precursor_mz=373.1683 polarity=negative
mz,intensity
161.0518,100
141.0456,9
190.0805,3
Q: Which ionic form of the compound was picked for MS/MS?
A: [M+HCOO]-
Q: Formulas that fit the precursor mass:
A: C18H21FN4O (+0.5 ppm), C20H24O4 (+8.0 ppm), C18H26F2OS (+8.7 ppm); 39 CHNOPSFCl formulas within 10 ppm
Q: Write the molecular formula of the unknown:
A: C18H21FN4O
Q: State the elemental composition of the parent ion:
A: C19H22FN4O3-
Q: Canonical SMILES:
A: O=C(NCc1ccc(-n2ccnc2)c(F)c1)NC(C1CC1)C1CC1
Q: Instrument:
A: Bruker timsTOF Pro 2
Q: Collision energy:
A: 40 eV
Q: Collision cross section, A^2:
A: 194.8
